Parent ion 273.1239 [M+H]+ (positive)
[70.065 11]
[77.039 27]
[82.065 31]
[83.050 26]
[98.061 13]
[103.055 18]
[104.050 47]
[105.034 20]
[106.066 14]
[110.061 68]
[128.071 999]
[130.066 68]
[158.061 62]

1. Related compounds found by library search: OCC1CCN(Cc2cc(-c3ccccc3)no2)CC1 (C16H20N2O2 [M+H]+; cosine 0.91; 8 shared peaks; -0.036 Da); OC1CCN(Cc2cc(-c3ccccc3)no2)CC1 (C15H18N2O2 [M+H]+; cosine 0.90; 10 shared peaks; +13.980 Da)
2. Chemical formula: C15H16N2O3
3. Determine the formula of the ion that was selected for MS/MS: C15H17N2O3+
4. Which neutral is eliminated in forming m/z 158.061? C5H9NO2
5. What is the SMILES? O=C(O)C1CCN(Cc2cc(-c3ccccc3)no2)C1
6. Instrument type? Bruker timsTOF Pro 2
7. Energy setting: 40 eV
8. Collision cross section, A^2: 169.3
